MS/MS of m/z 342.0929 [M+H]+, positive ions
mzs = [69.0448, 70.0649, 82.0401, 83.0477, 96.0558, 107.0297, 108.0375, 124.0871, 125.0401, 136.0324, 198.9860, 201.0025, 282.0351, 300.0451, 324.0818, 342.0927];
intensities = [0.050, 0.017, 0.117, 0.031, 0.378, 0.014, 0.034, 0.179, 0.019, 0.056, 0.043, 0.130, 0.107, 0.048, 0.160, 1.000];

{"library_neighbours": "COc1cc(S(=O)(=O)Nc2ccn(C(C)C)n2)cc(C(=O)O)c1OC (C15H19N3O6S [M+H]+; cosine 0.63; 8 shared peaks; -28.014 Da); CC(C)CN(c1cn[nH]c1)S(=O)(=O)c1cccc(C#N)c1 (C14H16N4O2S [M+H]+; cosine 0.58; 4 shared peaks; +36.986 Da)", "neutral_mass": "341.0846", "formula": "C14H16FN3O4S", "neutral_losses": "H2O (water) to 324.0818; C3H6 (propene) to 300.0451", "rdbe": "8", "smiles": "OC(=O)c1cc(F)c(C)c(S(=O)(=O)Nc2cnn(CCC)c2)c1", "name": "3-fluoro-4-methyl-5-[(1-propyl-1H-pyrazol-4-yl)sulfamoyl]benzoic acid", "instrument": "Bruker timsTOF Pro 2", "collision_energy": "20/40/60 eV combined", "ccs": "177.1"}
